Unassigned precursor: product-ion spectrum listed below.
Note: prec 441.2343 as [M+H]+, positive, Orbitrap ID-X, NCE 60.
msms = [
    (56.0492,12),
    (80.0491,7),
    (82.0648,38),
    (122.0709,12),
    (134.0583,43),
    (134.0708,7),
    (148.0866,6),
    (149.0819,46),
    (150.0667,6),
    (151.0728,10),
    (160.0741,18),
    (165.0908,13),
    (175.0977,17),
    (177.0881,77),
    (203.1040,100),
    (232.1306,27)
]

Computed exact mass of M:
440.2284
Precursor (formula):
C21H29N8O3+
What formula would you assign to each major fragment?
203.1040 C9H11N6+; 177.0881 C7H9N6+; 82.0648 C5H8N+
Can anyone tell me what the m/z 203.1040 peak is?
C9H11N6+
Name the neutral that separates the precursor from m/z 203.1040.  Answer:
C12H18N2O3
Formula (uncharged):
C21H28N8O3
Equivalents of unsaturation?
12
Structural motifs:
amide, methoxy, tertiary amine, benzene ring, piperazine, pyrimidine
Q: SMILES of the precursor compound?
COc1cc(CCNC(=O)CN2CCN(c3ncnc4c3nnn4C)CC2)ccc1OC
